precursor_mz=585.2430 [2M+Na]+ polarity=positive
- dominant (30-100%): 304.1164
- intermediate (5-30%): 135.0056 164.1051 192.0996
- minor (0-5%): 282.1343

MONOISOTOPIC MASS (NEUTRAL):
281.1263
Which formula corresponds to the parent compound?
C14H19NO5
Which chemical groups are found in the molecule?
carboxylic acid, amide, furan
Give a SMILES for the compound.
CCOC1CC(NC(=O)c2ccco2)(C(=O)O)C1(C)C
MS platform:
Bruker timsTOF Pro 2
CE:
40 eV
Collision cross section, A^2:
242.8
